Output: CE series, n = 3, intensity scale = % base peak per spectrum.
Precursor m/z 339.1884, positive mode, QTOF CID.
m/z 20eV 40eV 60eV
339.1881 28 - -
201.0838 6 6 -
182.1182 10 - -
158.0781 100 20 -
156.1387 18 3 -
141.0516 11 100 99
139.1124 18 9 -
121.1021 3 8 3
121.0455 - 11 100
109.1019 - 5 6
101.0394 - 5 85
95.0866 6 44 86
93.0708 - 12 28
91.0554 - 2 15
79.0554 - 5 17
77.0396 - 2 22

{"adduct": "[M+H]+", "fragments": "182.1182 C10H16NO2+; 158.0781 C8H10F2N+; 156.1387 C9H18NO+; 141.0516 C8H7F2+; 139.1124 C9H15O+; 95.0866 C7H11+", "formula": "C18H24F2N2O2", "smiles": "O=C(NCCc1cc(F)ccc1F)NC1CCCC12CCOCC2", "name": "1-[2-(2,5-difluorophenyl)ethyl]-3-{8-oxaspiro[4.5]decan-1-yl}urea"}
